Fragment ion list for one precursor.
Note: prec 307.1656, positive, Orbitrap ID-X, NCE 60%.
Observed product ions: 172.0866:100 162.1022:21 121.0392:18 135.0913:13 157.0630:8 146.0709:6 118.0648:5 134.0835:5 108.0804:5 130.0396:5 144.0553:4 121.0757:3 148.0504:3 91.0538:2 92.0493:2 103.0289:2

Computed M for [M+H]+: 307.1656 - 1.0073 = 306.1583
5 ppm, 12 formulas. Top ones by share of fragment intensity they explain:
C16H22N2O4 +1.2 ppm, 27%
C9H19F5N6 -2.7 ppm, 56%
C17H18N6 -3.2 ppm, 90%
Fragment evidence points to C17H18N6; deviation -3.2 ppm, 12 rings plus double bonds.
Fragment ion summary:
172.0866 C10H10N3+, loss of C7H9N3
162.1022 C9H12N3+, loss of C8H7N3
157.0630 C9H7N3+, loss of C8H12N3
146.0709 C8H8N3+, loss of C9H11N3
144.0553 C8H6N3+, loss of C9H13N3
135.0913 C8H11N2+, loss of C9H8N4
134.0835 C8H10N2+, loss of C9H9N4
130.0396 C7H4N3+, loss of C10H15N3
118.0648 C8H8N+, loss of C9H11N5
Likely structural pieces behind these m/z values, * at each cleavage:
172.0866 *CCN(CC*)c1cc(C#N)ccn1
Spectrum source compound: N#Cc1ccnc(N2CCN(c3cc(C4CC4)ncn3)CC2)c1, C17H18N6.
